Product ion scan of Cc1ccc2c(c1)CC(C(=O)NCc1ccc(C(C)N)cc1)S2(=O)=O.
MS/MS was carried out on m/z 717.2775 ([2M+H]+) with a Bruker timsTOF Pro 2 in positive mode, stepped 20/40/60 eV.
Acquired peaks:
high, > 30 %:
117.0708 342.1162
mid, 5–30 %:
133.0893
Collision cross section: 261.6
